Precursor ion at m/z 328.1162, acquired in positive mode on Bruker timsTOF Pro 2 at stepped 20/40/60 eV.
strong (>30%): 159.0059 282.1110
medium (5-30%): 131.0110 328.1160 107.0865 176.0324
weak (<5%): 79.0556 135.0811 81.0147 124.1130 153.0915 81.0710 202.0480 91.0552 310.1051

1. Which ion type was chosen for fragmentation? [M+H]+
2. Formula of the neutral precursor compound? C16H16F3NO3
3. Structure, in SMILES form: O=C(O)C1CC2CCCCC2N1C(=O)c1ccc(F)c(F)c1F
4. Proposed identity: 1-(2,3,4-trifluorobenzoyl)-octahydro-1H-indole-2-carboxylic acid
